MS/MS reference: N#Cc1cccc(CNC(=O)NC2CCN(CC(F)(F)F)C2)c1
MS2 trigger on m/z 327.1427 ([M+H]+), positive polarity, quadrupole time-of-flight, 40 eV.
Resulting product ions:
(195.0746 26),(169.0951 79),(152.0687 999),(150.0528 31),(116.0497 158),(112.0371 40),(110.0214 218)
